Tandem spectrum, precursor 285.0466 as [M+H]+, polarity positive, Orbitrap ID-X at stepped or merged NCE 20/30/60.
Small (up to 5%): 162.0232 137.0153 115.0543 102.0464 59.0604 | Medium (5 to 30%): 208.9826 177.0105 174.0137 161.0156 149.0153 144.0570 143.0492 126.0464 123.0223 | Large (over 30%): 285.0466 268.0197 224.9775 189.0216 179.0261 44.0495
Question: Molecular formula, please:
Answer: C12H13ClN2O2S
Question: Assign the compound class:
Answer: Benzenoids > Naphthalenes > Naphthalene sulfonic acids and derivatives
Question: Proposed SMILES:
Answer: N(CCN)S(=O)(=O)c1cccc2c(Cl)cccc12
Question: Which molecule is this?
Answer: N-(2-Aminoethyl)-5-chloronaphthalene-1-sulfonamide
